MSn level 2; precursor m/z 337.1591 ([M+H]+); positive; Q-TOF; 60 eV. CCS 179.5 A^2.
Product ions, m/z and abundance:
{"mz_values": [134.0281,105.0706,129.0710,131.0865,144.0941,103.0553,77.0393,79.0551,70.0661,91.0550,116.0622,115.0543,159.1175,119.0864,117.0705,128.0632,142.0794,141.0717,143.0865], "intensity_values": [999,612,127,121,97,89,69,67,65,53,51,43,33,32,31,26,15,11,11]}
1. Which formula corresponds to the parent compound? C17H24N2O3S
2. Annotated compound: 2-{2-[2-(4-methylphenyl)piperidin-1-yl]-2-oxoethyl}-1lambda6,2-thiazolidine-1,1-dione
3. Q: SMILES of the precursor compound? Cc1ccc(C2CCCCN2C(=O)CN2CCCS2(=O)=O)cc1
